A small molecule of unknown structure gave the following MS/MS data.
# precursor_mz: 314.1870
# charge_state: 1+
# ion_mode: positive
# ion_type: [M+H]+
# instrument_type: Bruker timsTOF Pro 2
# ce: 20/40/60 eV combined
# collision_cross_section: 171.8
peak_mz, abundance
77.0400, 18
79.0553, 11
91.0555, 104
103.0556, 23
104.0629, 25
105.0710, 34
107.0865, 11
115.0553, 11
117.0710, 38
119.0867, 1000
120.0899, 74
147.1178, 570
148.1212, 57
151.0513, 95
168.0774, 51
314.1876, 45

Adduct [M+H]+ -> M = 314.1870 - 1.0073 = 313.1797 Da
Accurate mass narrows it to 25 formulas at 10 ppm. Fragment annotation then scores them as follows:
C11H23N9S 0.0 ppm, 94%
C15H24FN3O3 -1.4 ppm, 99%
C18H23N3O2 +2.2 ppm, 100%
C11H20FN9O +7.1 ppm, 100%
C15H27N3O2S -8.5 ppm, 99%
Tied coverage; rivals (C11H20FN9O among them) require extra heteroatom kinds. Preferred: C18H23N3O2, +2.2 ppm, RDBE 9.
Proposed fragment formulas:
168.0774 C7H10N3O2+, loss of C11H14
151.0513 C7H7N2O2+, loss of C11H17N
147.1178 C11H15+, loss of C7H9N3O2
119.0867 C9H11+, loss of C9H13N3O2
117.0710 C9H9+, loss of C9H15N3O2
105.0710 C8H9+, loss of C10H15N3O2
91.0555 C7H7+, loss of C11H17N3O2; benzyl/tropylium
Which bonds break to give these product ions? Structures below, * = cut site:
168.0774 *NC(=O)c1c(C)c(C)n[nH]c1=O
151.0513 *C(=O)c1c(C)c(C)n[nH]c1=O
147.1178 *C(C)Cc1ccc(C)cc1C
119.0867 *Cc1ccc(C)cc1C
This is N-[1-(2,4-dimethylphenyl)propan-2-yl]-5,6-dimethyl-3-oxo-2,3-dihydropyridazine-4-carboxamide (C18H23N3O2): Cc1ccc(CC(C)NC(=O)c2c(C)c(C)n[nH]c2=O)c(C)c1
